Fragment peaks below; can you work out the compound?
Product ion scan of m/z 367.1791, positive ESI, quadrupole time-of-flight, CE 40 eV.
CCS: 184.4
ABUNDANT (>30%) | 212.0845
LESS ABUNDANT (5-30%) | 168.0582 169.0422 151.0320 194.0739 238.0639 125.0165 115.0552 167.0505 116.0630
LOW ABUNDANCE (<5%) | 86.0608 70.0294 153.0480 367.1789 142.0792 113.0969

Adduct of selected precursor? [M+H]+
Monoisotopic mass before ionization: 366.1710
Precursor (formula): C19H28ClN2O3+
Give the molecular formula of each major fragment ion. 212.0845 C11H15ClNO+; 169.0422 C9H10ClO+; 168.0582 C9H11ClN+
What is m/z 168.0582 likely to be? C9H11ClN+
What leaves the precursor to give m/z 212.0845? C8H13NO2
Diagnostic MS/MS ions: 125.0165 = chlorobenzyl
What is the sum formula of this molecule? C19H27ClN2O3
Degree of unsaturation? 7
Contained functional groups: urea; benzene ring; morpholine; aryl chloride
Structure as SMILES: CC1C(c2cccc(Cl)c2)OCCN1C(=O)NCCC1CCCOC1
